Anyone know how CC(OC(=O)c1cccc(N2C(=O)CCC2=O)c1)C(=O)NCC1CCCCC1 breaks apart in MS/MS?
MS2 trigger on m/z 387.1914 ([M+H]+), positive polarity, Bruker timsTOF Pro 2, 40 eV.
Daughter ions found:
202.051;1.000 [C11H8NO3+]
174.056;0.166 [C10H8NO2+]
140.144;0.043 [C9H18N+]
132.045;0.121 [C8H6NO+]
CCS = 204.4
